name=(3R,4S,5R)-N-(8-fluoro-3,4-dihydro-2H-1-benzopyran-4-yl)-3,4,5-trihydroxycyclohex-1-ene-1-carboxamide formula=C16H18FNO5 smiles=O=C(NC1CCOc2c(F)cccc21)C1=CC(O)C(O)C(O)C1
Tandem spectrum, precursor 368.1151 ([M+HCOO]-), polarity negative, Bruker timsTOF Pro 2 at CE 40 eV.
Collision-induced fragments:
81.0347 : 20 [C5H5O-]
111.0251 : 35 [C6H4FO-]
111.0450 : 62 [C6H7O2-]
138.0359 : 34 [C7H5FNO-]
146.0249 : 66 [C8H4NO2-]
164.0517 : 88 [C9H7FNO-]
248.0726 : 36 [C13H11FNO3-]
286.0878 : 100 [C16H13FNO3-]
CCS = 181.8
